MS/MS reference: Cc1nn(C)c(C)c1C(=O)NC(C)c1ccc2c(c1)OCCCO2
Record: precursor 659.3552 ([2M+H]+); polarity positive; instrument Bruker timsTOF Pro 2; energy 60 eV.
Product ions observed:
# strong
177.092 [C11H13O2+]
# medium
111.092 [C6H11N2+],137.070 [C7H9N2O+],149.059 [C9H9O2+],154.098 [C7H12N3O+]
CCS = 257.6
